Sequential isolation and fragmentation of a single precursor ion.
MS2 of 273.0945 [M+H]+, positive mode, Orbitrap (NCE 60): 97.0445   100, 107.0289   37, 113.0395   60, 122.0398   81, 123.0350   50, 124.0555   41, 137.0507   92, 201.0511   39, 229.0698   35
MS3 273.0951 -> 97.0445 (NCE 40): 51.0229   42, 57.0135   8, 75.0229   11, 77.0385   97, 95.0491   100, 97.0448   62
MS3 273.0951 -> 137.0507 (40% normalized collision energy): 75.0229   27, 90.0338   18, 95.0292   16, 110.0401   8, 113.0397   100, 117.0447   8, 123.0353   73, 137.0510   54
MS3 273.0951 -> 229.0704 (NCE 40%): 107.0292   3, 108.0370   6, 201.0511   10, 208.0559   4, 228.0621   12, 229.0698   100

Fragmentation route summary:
C14H11F2N4+ -(C8H5FN4)-> C6H6F+
C14H11F2N4+ -(H2N3)-> C14H9F2N+
Formula: C14H10F2N4. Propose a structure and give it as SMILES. Nc1c(-c2ccc(F)cc2)nnn1-c1ccccc1F.
